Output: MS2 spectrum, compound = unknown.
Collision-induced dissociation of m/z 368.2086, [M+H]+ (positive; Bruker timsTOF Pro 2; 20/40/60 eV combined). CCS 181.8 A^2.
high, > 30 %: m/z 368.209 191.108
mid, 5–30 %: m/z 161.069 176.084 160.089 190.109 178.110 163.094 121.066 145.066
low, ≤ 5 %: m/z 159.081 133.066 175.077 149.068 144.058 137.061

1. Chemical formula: C20H25N5O2
2. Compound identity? 3-[(3,5-dimethoxyphenyl)methyl]-1-{5-propyl-[1,2,4]triazolo[1,5-a]pyrimidin-7-yl}azetidine
3. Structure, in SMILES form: CCCc1cc(N2CC(Cc3cc(OC)cc(OC)c3)C2)n2ncnc2n1
